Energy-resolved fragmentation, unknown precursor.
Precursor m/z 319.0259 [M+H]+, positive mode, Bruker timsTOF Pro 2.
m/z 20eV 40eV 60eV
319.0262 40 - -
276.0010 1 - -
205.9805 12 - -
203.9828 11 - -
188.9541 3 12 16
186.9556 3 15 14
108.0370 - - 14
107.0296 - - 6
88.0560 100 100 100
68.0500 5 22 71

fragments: 186.9556 C7H5BrF+, 108.0370 C7H5F+, 88.0560 C4H7FN+, 68.0500 C4H6N+
formula: C12H13BrF2N2O
smiles: c1cc(Br)cc(CNC(=O)C2CC(F)CN2)c1F
